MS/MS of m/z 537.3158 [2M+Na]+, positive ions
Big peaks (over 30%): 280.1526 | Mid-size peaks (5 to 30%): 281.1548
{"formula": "C13H23NO4", "instrument": "Bruker timsTOF Pro 2", "collision_energy": "40 eV", "ccs": "238.3"}
